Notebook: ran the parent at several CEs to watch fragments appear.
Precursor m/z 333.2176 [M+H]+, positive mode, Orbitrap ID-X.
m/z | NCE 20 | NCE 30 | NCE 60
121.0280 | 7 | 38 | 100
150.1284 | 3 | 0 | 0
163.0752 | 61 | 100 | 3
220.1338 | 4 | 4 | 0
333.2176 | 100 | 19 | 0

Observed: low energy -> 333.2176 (C19H29N2O3+) base peak; high energy -> 121.0280 (C7H5O2+) base peak.
Question: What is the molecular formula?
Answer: C19H28N2O3
Question: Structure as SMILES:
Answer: c1(OC(C)C)ccc(C(=O)N2CCCN(C3CCOC3)CC2)cc1
